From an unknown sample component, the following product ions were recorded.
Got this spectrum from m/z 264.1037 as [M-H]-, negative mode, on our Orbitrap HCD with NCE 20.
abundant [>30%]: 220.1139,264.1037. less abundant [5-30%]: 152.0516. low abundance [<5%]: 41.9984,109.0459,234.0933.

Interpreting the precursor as [M-H]- gives M = 264.1037 + 1.0073, i.e. 265.1110 Da.
Got 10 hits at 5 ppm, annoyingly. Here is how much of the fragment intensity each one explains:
C9H17ClFN5O +1.5 ppm, 4%
C14H16FNO3 -1.7 ppm, 100%
C8H17FN5O2P +2.2 ppm, 16%
C7H13F2N7O2 +4.1 ppm, 16%
We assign C14H16FNO3, which fits the MS/MS peaks best (-1.7 ppm; RDBE = 7).
Main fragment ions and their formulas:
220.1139 C13H15FNO-, loss of carbon dioxide (CO2)
152.0516 C8H7FNO-, loss of C6H8O2
109.0459 C7H6F-, loss of C7H9NO3
Verdict: 1-(3-fluoro-4-methylbenzoyl)-3-methylpyrrolidine-3-carboxylic acid, formula C14H16FNO3, SMILES Cc1ccc(C(=O)N2CCC(C)(C(=O)O)C2)cc1F.
